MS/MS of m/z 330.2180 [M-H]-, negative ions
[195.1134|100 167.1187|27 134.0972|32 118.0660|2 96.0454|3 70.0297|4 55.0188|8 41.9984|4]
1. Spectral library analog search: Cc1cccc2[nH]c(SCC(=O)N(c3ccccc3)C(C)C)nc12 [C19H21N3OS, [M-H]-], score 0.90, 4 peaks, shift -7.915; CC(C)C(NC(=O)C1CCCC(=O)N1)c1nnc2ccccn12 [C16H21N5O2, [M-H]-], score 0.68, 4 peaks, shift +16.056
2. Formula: C19H29N3O2
3. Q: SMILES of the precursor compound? CC(C)c1ccc(NC(=O)CCC(=O)NCCN2CCCC2)cc1
4. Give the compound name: N~1~-(4-isopropylphenyl)-N~4~-[2-(1-pyrrolidinyl)ethyl]succinamide
5. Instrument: Orbitrap ID-X, MSn scans merged into one pseudo-MS2
6. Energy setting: NCE 15/20/40/60 merged
